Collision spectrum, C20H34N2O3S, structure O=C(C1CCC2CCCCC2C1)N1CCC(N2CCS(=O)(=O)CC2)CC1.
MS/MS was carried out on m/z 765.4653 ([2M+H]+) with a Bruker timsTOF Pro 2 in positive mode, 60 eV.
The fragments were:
"mass","relative abundance","ion"
"383.236","952","C20H35N2O3S+"
"219.118","999",""
"219.115","407","C9H19N2O2S+"
"137.133","812","C10H17+"
"84.081","437","C5H10N+"
"81.070","388","C6H9+"
